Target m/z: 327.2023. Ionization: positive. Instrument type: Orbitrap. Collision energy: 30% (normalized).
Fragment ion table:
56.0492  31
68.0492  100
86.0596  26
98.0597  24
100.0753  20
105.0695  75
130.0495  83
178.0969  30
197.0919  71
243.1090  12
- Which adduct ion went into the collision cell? [M+H]+
- Formula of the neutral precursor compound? C15H26N4O4
- Functional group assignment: alcohol, carbamate, morpholine
- Which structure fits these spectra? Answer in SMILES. CC(C)CC(C)OC(=O)N1CCOC(Cn2cc(CO)nn2)C1
